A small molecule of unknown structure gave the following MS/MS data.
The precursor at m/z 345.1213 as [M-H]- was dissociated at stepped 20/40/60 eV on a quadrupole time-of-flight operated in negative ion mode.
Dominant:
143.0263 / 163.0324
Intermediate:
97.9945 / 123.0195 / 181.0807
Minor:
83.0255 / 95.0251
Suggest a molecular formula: C14H20F2N4O2S. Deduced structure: O=C(CNC(=O)Nc1ncc(C2CCCCC2)s1)NCC(F)F. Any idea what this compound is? 2-{[(5-cyclohexyl-1,3-thiazol-2-yl)carbamoyl]amino}-N-(2,2-difluoroethyl)acetamide.
